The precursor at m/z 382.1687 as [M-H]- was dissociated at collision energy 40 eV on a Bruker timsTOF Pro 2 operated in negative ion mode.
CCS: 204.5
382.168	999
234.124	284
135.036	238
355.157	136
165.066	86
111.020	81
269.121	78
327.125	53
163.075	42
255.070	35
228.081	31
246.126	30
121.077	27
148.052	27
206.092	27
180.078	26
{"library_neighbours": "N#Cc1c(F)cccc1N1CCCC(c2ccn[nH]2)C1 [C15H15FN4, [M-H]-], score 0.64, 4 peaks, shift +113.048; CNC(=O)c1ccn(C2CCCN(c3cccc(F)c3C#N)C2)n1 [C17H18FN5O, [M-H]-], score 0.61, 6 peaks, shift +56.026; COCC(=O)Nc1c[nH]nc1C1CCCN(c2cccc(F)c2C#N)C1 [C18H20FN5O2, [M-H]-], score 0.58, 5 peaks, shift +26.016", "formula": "C20H22FN5O2", "smiles": "N#Cc1c(F)cccc1N1CCCC(c2n[nH]cc2C(=O)N2CCOCC2)C1", "name": "2-fluoro-6-{3-[4-(morpholine-4-carbonyl)-1H-pyrazol-3-yl]piperidin-1-yl}benzonitrile"}
